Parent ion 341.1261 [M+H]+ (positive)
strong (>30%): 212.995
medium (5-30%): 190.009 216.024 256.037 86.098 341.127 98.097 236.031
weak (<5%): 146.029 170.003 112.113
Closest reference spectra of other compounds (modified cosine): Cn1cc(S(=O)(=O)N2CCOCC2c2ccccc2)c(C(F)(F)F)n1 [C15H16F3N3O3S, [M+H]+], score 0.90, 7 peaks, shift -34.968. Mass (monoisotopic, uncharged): 340.1181. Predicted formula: C12H19F3N4O2S. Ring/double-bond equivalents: 4. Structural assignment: CN1CCN(S(=O)(=O)c2cn(C)nc2C(F)(F)F)C(C)(C)C1. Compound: 2,2,4-trimethyl-1-{[1-methyl-3-(trifluoromethyl)-1H-pyrazol-4-yl]sulfonyl}piperazine. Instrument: Bruker timsTOF Pro 2. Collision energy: 40 eV. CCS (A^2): 167.9.
